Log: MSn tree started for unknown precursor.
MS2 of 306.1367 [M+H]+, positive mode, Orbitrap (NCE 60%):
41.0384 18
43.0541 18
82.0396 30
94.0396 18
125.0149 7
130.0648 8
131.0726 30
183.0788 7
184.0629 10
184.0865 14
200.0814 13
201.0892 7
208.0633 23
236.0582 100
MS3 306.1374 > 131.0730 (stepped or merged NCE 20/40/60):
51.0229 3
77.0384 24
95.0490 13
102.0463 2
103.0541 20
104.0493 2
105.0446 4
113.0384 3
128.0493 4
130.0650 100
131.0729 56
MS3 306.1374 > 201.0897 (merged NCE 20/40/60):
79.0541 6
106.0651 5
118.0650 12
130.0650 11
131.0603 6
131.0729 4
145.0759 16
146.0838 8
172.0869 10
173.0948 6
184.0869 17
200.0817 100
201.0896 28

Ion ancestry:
C16H21ClN3O+ -(C5H10Cl)-> C11H11N3O+
1. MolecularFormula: C16H20ClN3O
2. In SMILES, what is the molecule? Cc1c(Cl)cccc1-n1ccnc(NCCC(C)C)c1=O
